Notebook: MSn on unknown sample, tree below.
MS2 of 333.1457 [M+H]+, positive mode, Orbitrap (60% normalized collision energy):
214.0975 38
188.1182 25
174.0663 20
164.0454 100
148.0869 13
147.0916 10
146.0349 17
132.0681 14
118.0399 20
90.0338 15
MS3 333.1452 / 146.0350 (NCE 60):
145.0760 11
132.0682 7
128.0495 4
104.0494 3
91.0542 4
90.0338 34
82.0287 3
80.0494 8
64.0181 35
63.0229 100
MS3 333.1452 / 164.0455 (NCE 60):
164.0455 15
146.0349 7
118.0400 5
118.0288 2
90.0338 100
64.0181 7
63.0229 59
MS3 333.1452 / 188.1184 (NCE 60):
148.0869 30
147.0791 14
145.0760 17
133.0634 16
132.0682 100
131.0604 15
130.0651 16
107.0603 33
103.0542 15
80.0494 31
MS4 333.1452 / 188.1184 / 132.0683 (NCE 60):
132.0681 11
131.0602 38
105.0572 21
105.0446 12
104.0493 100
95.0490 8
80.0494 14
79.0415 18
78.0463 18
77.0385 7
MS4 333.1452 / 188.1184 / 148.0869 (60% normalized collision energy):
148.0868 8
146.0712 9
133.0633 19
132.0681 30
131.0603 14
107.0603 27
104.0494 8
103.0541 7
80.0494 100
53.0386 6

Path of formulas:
C18H17N6O+, minus C11H13N3 gives C7H4N3O+
C18H17N6O+, minus C7H3N3O gives C11H14N3+, minus C3H4 gives C8H10N3+
Question: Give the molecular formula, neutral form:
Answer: C18H16N6O
Question: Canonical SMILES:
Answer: Cc1cc(C)n(-c2ccc(NC(=O)c3[nH]nc4ncccc34)cc2)n1
